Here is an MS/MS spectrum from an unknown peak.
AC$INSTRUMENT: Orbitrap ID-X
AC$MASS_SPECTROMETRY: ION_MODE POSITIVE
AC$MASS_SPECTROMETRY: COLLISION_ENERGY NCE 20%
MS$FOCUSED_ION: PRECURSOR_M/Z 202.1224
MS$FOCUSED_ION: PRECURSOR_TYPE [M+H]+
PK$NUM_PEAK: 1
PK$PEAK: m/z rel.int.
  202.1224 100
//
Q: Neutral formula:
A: C13H15NO
Q: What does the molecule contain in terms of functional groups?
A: benzene ring, pyridine
Q: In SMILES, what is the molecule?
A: CCCc1cc(=O)c2ccccc2n1C
Q: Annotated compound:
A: Leptomerine
